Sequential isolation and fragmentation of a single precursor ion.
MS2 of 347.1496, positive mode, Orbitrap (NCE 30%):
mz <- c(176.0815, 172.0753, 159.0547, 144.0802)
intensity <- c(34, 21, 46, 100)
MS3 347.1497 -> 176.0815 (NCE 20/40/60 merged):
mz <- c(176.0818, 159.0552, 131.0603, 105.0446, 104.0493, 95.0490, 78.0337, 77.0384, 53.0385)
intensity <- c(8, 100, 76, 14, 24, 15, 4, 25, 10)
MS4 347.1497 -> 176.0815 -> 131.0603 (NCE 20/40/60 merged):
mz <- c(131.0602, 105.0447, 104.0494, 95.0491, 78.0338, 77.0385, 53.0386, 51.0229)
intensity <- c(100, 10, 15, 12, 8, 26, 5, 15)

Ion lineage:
C20H19N4O2+ -(C11H9NO)-> C9H10N3O+ -(CH3NO)-> C8H7N2+
1. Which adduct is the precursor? [M+H]+
2. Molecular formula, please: C20H18N4O2
3. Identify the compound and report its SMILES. Cn1cc(CC(=O)NCc2nccnc2-c2ccco2)c2ccccc21
